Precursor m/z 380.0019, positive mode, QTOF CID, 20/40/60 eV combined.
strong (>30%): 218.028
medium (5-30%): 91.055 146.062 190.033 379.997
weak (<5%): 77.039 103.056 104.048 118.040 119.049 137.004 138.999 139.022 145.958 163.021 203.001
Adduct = [M+H]+
Precursor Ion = C16H12Cl2N3O2S+
Formula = C16H11Cl2N3O2S
Rdbe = 12
Smiles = COc1ccccc1-c1nc(C(=O)Nc2cc(Cl)c(Cl)cn2)cs1
